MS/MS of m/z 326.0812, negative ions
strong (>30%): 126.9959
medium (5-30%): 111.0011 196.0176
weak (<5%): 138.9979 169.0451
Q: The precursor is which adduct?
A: [M-H]-
Q: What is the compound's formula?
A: C15H18ClNO5
Q: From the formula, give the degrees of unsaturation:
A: 7
Q: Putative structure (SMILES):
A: CCCOc1ccc(Cl)cc1C(=O)N1CCOC(C(=O)O)C1
Q: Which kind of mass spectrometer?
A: Bruker timsTOF Pro 2
Q: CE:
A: 40 eV
Q: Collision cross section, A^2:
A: 171.6
